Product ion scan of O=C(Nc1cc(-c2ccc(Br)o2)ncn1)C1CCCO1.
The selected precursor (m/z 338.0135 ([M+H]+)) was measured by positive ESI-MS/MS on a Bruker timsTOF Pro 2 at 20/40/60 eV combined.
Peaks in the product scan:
strong (>30%): 133.064 239.977 338.014
medium (5-30%): 106.053 211.981 212.967
weak (<5%): 71.050 105.045 132.056 161.059 171.939
Collision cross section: 170.4
